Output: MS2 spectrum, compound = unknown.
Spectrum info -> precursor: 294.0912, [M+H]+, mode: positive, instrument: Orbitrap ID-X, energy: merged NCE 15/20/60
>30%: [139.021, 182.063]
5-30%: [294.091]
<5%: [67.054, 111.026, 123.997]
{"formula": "C13H15N3O3S", "groups": "carboxylic acid; amide; thiophene; imidazole", "smiles": "n1(CCNC(=O)c2ccc(CC)s2)cnc(C(=O)O)c1"}
